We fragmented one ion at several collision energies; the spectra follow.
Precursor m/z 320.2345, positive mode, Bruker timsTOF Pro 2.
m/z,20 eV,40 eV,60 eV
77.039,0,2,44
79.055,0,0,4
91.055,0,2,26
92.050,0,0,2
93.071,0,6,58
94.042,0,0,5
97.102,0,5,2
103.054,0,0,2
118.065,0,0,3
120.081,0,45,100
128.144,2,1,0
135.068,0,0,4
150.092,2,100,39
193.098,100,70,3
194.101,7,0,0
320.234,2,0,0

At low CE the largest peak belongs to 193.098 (C10H13N2O2+); by high CE, 120.081 (C8H10N+) is largest.
Which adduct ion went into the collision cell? [M+H]+
What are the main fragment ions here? 193.098 C10H13N2O2+, 150.092 C9H12NO+, 120.081 C8H10N+, 93.071 C7H9+, 91.055 C7H7+
Write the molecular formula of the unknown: C18H29N3O2
Best-matching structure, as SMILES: O=C(NCc1ncc(C)c(OC)c1C)N(C)C1CCCCCC1
